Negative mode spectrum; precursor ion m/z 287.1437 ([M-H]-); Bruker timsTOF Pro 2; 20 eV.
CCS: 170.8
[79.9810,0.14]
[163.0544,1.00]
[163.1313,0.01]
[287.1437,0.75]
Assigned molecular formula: C13H24N2O3S
Which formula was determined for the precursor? C13H23N2O3S-
Fragment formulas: 163.0544 C5H11N2O2S-; 79.9810 H2NO2S-
Structural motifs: amide, sulfonamide, piperidine
Propose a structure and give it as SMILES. CC(C)(CC(=O)N1CCCC(S(N)(=O)=O)C1)C1CC1
